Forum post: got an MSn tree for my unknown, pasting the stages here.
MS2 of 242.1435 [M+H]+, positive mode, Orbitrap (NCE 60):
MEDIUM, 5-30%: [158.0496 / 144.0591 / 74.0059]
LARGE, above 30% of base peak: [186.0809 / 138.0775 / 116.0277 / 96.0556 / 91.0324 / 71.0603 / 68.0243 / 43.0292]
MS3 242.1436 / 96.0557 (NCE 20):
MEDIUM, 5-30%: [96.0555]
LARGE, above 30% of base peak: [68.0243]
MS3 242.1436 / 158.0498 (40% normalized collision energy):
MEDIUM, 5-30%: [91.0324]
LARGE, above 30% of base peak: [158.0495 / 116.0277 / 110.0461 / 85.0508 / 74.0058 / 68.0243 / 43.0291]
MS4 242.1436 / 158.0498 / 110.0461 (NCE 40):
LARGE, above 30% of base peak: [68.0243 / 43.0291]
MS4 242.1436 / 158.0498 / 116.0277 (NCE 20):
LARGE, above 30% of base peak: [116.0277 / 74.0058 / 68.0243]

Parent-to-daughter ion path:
C10H20N5S+, minus C6H12 gives C4H8N5S+, minus CH4S gives C3H4N5+
C10H20N5S+, minus C6H12 gives C4H8N5S+, minus CH2N2 gives C3H6N3S+
Q: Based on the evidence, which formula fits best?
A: C10H19N5S
Q: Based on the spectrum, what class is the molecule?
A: Organoheterocyclic compounds > Triazines > 1,3,5-triazines
Q: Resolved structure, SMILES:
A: CCNc1nc(NC(C)(C)C)nc(SC)n1
Q: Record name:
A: Terbutryn
